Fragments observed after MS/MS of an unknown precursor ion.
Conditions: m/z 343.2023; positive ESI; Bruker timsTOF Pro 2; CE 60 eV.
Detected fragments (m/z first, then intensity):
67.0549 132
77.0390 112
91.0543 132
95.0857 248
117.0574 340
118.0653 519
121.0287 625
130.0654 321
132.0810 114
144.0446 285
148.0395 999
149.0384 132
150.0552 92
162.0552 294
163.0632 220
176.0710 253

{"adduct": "[M+H]+", "formula": "C20H26N2O3", "groups": "carboxylic acid, amide, aniline nitrogen, benzene ring, piperidine", "smiles": "O=C(O)c1cccc(NC2CCN(C(=O)C(C3CC3)C3CC3)CC2)c1"}
